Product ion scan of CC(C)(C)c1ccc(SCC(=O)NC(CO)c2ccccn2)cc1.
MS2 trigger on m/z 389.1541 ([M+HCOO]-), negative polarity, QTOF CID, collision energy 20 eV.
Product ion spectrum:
strong (>30%): 165.0740 313.1393 343.1493
Collision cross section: 195.4
